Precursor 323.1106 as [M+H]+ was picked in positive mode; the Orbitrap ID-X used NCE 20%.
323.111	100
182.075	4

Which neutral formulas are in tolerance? C13H18N6S2 (-0.4 ppm), C18H12F2N4 (+1.0 ppm), C8H10F4N10 (+2.2 ppm), C15H13F3N4O (-2.6 ppm), C11H19ClN4O5 (-3.3 ppm); 32 CHNOPSFCl formulas within 5 ppm
Determine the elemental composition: C13H18N6S2
Fragmentation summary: 182.075 C8H12N3S+
Candidate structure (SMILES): C1CN(c2cc(C)nc(SC)n2)CCN1c1nc(C)ns1
